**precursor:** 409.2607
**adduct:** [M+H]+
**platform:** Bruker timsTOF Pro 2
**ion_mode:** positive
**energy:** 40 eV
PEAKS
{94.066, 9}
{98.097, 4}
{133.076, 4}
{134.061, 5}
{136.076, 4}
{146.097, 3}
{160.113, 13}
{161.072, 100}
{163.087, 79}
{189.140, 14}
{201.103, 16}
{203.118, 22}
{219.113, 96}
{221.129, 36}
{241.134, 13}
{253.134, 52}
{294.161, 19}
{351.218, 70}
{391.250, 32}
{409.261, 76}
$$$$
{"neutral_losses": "H2O (water) to 391.250", "formula": "C24H32N4O2", "smiles": "Cc1cccc(N2CCN(C(=O)c3ccc(N4CC(C)OC(C)C4)nc3)CC2)c1C"}
